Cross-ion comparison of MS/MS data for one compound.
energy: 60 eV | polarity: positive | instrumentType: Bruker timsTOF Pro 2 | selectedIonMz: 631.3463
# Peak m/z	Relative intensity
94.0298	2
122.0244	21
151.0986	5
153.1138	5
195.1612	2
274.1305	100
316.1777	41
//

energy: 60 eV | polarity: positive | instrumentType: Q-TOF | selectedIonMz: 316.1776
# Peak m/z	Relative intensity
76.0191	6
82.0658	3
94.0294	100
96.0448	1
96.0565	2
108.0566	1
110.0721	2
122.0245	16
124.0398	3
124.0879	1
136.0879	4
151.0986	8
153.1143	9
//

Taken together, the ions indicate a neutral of 315.1695 from 631.3463 as [2M+H]+; 315.1703 from 316.1776 as [M+H]+.
formula: C16H21N5O2
fragments: from the [2M+H]+ precursor, 316.1777 C16H22N5O2+; 274.1305 C13H16N5O2+; 153.1138 C7H13N4+; 151.0986 C7H11N4+; 122.0244 C6H4NO2+
name: 5-{4-[4-(propan-2-yl)-4H-1,2,4-triazol-3-yl]piperidine-1-carbonyl}pyridin-3-ol
smiles: CC(C)n1cnnc1C1CCN(C(=O)c2cncc(O)c2)CC1
